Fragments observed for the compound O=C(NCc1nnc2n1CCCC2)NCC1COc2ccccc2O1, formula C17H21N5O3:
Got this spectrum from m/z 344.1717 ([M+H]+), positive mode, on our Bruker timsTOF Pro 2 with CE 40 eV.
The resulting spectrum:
# Peak m/z,rel_int,label
124.0875,7,C6H10N3+
136.0877,100,C7H10N3+
153.1144,22,C7H13N4+
179.0937,37,C8H11N4O+
